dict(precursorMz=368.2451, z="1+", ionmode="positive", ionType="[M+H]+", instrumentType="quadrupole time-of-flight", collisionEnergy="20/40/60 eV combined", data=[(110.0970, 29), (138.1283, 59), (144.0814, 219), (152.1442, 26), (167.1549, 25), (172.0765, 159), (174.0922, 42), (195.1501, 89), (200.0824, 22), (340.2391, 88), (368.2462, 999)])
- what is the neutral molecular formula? C21H29N5O
- Tentative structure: Cc1c(CC(=O)N2CCCC3(CCN(C)CC3)C2)nnn1-c1ccccc1
